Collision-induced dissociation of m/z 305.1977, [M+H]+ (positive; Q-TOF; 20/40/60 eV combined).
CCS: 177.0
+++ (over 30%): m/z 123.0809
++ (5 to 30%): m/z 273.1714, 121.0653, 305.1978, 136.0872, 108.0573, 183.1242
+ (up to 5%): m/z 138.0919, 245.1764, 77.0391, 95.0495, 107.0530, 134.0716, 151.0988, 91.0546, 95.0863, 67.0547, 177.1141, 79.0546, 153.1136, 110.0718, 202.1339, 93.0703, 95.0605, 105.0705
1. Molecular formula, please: C16H24N4O2
2. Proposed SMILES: C1CC(NC(C)c2ccc(CC)o2)Cn2nc(COC)nc21
